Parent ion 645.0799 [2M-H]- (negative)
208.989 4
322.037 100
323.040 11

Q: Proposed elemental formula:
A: C12H12F3NO4S
Q: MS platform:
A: Bruker timsTOF Pro 2
Q: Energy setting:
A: 20 eV
Q: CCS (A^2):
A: 220.0
